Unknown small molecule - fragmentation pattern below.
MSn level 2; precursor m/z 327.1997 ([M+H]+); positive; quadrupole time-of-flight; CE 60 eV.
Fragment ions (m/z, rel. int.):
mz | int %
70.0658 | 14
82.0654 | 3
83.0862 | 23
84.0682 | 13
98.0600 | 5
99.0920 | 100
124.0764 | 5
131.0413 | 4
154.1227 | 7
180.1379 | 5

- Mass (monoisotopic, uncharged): 326.1918
- Which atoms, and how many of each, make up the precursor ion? C16H25F2N4O+
- Major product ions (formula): 154.1227 C9H16NO+, 99.0920 C5H11N2+, 84.0682 C4H8N2+, 83.0862 C6H11+, 70.0658 C4H8N+
- Anyone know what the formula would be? C16H24F2N4O
- RDB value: 6
- What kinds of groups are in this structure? amide, tertiary amine, piperazine, imidazole
- Please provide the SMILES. CC1(C)CC(C(=O)N2CCN(Cc3nccn3C(F)F)CC2)C1
